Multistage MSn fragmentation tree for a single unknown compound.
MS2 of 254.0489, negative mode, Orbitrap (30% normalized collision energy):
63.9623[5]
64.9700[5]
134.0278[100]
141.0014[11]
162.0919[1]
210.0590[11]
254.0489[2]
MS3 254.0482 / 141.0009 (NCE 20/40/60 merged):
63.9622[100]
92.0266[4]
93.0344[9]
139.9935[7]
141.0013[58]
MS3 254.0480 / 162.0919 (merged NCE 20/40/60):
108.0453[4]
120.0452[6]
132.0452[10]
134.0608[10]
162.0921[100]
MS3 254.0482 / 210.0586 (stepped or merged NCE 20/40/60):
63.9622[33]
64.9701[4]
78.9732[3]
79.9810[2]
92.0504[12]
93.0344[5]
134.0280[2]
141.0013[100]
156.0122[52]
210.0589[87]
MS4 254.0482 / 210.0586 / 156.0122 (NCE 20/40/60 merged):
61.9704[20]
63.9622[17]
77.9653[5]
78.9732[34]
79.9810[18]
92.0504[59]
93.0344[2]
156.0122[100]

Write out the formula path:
C11H12NO4S-, minus C5H7NO2 gives C6H5O2S-
C11H12NO4S-, minus CO2 gives C10H12NO2S-, minus C4H6 gives C6H6NO2S-
{"adduct": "[M-H]-", "formula": "C11H13NO4S", "smiles": "O=C(O)c1cccc(S(=O)(=O)N2CCCC2)c1"}
